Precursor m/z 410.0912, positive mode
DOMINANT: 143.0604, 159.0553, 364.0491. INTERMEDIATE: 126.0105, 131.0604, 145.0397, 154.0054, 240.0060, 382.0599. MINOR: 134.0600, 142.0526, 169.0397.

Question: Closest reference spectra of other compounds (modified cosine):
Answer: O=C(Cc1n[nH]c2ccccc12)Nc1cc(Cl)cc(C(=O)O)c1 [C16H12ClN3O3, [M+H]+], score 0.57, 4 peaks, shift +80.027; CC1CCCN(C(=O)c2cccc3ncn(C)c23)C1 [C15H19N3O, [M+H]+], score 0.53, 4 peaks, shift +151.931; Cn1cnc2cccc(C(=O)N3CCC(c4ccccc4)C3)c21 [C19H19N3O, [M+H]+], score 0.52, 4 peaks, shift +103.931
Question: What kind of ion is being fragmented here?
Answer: [M+H]+
Question: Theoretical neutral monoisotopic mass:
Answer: 409.0829
Question: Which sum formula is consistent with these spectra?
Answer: C21H16ClN3O4
Question: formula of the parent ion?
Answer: C21H17ClN3O4+
Question: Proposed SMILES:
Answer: c1ccc2c(n1)N=CC2=Cc1oc(Nc2ccccc2Cl)c(C(=O)OCC)c1O
Question: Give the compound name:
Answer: Cdc7-IN-1
Question: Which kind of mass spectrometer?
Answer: Orbitrap ID-X
Question: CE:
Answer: NCE 15/20/60 merged
